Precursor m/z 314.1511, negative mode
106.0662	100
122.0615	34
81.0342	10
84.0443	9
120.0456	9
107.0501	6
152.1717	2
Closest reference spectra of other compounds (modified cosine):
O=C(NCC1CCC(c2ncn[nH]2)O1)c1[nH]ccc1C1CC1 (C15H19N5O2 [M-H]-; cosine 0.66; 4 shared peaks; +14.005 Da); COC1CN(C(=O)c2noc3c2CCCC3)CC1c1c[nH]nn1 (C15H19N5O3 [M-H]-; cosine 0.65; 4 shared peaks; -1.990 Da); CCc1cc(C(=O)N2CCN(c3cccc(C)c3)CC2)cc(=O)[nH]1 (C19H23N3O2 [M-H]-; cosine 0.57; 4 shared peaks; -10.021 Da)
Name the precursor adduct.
[M-H]-
Which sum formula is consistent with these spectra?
C17H21N3O3
Exercise: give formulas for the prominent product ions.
122.0615 C7H8NO-, 120.0456 C7H6NO-, 107.0501 C7H7O-, 106.0662 C7H8N-, 84.0443 C4H6NO-, 81.0342 C5H5O-
Substructure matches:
urea, pyridine, morpholine, furan
Suggested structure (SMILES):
O1CCN(C(=O)NCCc2ccncc2C)CC1c1ccco1
Instrument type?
Bruker timsTOF Pro 2
Energy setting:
40 eV
Collision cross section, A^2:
180.3
